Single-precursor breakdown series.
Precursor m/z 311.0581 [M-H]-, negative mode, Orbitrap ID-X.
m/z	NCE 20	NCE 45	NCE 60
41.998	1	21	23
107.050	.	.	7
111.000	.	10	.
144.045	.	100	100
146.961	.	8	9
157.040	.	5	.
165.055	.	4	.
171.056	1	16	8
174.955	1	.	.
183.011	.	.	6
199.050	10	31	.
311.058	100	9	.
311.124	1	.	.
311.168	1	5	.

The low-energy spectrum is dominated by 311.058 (C17H12ClN2O2-), the high-energy spectrum by 144.045 (C9H6NO-).
Q: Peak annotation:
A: 199.050 C11H7N2O2-, 171.056 C10H7N2O-, 144.045 C9H6NO-, 111.000 C6H4Cl-, 41.998 CNO-
Q: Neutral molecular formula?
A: C17H13ClN2O2
Q: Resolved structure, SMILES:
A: O=C(NCc1cncc(-c2ccco2)c1)c1cccc(Cl)c1
